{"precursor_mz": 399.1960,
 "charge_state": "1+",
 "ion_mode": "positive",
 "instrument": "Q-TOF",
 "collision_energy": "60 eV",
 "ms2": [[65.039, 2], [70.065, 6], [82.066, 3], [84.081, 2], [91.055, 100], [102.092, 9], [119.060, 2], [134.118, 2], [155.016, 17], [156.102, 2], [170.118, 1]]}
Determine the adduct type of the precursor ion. [M+H]+
Report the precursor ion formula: C19H31N2O5S+
So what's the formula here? C19H30N2O5S
Putative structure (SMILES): COCCN(CCOC)C(=O)C1CCCN(S(=O)(=O)c2ccc(C)cc2)C1
Identify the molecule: N,N-bis(2-methoxyethyl)-1-(4-methylbenzenesulfonyl)piperidine-3-carboxamide
